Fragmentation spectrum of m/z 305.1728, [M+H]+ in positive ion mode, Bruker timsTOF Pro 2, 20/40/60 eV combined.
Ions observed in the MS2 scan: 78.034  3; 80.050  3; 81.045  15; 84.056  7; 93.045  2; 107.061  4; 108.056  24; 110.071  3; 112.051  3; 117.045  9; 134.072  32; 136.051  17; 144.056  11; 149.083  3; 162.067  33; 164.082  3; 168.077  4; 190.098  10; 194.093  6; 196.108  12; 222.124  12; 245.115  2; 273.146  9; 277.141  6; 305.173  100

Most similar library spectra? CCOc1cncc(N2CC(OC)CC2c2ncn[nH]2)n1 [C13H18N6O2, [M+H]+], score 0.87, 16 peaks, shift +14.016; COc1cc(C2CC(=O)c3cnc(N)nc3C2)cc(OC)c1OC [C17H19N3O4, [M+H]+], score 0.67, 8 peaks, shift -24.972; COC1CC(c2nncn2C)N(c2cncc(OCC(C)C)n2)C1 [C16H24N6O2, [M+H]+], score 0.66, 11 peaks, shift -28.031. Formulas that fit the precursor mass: C14H20N6O2 (+2.5 ppm), C13H25ClN4O2 (-3.6 ppm), C11H24N6O2S (-8.6 ppm); 23 CHNOPSFCl formulas within 10 ppm. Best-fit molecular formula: C14H20N6O2. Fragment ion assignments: 222.124 C11H16N3O2+, 196.108 C9H14N3O2+, 162.067 C8H8N3O+, 144.056 C8H6N3+, 136.051 C6H6N3O+, 134.072 C7H8N3+, 108.056 C5H6N3+, 81.045 C4H5N2+. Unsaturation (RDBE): 8. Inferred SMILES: CCOc1cncc(N2CC(OC)CC2c2nc(C)n[nH]2)n1.
